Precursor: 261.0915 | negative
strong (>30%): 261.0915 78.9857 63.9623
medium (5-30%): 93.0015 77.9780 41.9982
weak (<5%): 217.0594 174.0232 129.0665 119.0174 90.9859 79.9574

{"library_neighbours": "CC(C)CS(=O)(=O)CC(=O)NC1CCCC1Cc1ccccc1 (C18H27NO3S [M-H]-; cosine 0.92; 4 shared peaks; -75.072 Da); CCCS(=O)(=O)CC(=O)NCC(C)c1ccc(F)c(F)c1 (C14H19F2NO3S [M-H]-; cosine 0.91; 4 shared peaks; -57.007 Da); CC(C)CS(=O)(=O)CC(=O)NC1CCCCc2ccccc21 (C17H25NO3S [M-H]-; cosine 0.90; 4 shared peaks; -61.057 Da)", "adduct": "[M-H]-", "neutral_mass": "262.0987", "candidate_formulas": "C10H18N2O4S (+0.2 ppm), C8H12F2N6O2 (-0.8 ppm), C10H15F5O2 (-1.7 ppm), C11H11FN6O (+3.6 ppm), C7H16F2N2O6 (+4.3 ppm); 11 CHNOPSFCl formulas within 5 ppm", "formula": "C10H18N2O4S", "fragments": "174.0232 C6H8NO3S-; 93.0015 C2H5O2S-; 79.9574 O3S-; 78.9857 CH3O2S-; 77.9780 CH2O2S-; 63.9623 O2S-; 41.9982 CNO-", "diagnostic_ions": "41.9982 = cyanate", "groups": "sulfone, urea, morpholine", "smiles": "O=C(NC1CCCS(=O)(=O)C1)N1CCOCC1", "instrument": "Orbitrap ID-X, MSn scans merged into one pseudo-MS2", "collision_energy": "NCE 20/30/40/60 merged"}
